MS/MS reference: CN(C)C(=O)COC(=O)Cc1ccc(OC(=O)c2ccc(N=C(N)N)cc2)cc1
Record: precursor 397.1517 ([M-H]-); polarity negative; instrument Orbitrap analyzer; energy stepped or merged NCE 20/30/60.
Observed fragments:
>30%: m/z 236.092 / 294.087
5-30%: m/z 106.042 / 355.129 / 397.150 / 133.029 / 86.060 / 252.066 / 123.044
<5%: m/z 102.055 / 107.050
